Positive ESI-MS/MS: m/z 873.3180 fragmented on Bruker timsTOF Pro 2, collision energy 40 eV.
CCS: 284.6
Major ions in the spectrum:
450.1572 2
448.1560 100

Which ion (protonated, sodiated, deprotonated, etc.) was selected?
[2M+Na]+
Computed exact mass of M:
425.1661
Provide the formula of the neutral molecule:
C24H27NO4S
Assign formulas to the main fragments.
448.1560 C24H27NNaO4S+
